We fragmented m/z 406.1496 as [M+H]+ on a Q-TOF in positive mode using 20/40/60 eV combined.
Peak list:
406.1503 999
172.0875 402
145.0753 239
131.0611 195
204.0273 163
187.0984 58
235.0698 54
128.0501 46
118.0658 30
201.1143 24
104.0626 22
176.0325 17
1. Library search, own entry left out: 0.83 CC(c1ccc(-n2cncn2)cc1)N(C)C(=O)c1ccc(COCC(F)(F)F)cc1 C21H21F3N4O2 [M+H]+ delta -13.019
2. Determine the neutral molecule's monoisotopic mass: 405.1413
3. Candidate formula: C19H18F3N5O2
4. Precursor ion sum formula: C19H19F3N5O2+
5. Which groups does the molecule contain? amide, benzene ring, pyridine, trifluoromethyl
6. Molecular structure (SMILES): CC(c1ccc(-n2cncn2)cc1)N(C)C(=O)c1cccnc1OCC(F)(F)F
7. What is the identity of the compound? N-methyl-N-{1-[4-(1H-1,2,4-triazol-1-yl)phenyl]ethyl}-2-(2,2,2-trifluoroethoxy)pyridine-3-carboxamide
